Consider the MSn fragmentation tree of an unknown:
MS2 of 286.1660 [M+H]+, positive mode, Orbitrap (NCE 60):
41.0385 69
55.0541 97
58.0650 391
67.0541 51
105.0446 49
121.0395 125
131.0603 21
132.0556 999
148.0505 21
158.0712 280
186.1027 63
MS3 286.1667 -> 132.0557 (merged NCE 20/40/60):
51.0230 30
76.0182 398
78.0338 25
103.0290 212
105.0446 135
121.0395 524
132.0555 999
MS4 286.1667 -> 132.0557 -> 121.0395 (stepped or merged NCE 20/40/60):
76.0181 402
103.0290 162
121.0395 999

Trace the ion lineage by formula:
C15H20N5O+ -(C8H14N2O)-> C7H6N3+
1. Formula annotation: C15H19N5O
2. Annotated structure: N#Cc1ccc(N2CCC(NC(=O)NC3CC3)CC2)nc1
